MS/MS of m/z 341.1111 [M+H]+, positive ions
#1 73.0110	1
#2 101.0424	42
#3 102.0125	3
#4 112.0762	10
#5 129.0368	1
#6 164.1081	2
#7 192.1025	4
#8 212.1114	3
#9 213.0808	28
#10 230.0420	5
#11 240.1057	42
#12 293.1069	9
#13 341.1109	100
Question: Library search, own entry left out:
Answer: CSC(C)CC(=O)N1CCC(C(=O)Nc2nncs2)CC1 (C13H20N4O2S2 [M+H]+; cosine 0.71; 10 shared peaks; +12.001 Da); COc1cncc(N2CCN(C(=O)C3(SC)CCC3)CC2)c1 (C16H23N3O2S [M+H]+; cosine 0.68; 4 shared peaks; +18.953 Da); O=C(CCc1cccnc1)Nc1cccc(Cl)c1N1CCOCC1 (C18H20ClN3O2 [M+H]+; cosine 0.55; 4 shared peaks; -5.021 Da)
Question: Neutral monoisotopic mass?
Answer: 340.1028
Question: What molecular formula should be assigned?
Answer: C14H20N4O2S2
Question: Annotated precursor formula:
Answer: C14H21N4O2S2+
Question: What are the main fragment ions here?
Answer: 293.1069 C13H17N4O2S+, 240.1057 C12H18NO2S+, 213.0808 C8H13N4OS+, 112.0762 C6H10NO+, 101.0424 C5H9S+
Question: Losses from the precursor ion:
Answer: CH4S (methanethiol) to 293.1069
Question: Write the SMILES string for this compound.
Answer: CSC1(C(=O)N2CCC(C(=O)Nc3nncs3)CC2)CCC1
Question: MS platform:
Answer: Bruker timsTOF Pro 2
Question: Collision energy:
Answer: 20 eV
Question: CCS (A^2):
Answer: 169.4
